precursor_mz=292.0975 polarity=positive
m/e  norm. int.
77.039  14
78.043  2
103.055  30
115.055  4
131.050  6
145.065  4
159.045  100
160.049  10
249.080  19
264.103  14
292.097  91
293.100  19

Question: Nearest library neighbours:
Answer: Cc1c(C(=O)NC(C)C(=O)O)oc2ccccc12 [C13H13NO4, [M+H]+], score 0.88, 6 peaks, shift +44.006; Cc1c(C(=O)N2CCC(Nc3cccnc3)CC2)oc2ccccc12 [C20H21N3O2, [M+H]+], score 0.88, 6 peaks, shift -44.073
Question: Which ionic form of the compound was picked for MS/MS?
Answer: [M+H-CH3OH]+
Question: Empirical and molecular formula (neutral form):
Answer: C19H17NO4
Question: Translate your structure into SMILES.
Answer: COC(=O)c1ccc(C)c(NC(=O)c2oc3ccccc3c2C)c1
Question: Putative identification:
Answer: methyl 4-methyl-3-(3-methyl-1-benzofuran-2-amido)benzoate
Question: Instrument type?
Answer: Bruker timsTOF Pro 2
Question: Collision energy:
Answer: 20/40/60 eV combined
Question: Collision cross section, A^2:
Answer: 169.6
